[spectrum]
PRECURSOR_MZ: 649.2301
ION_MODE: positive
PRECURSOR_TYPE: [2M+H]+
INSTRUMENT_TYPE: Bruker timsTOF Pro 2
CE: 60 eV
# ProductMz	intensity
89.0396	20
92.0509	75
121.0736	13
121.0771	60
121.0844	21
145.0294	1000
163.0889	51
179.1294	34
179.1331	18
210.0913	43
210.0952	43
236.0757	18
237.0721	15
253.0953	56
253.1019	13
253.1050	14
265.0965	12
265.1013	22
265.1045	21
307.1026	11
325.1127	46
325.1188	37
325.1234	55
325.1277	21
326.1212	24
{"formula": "C18H16N2O4", "smiles": "O=C(O)CCN(Cc1cccnc1)C(=O)c1coc2ccccc12"}
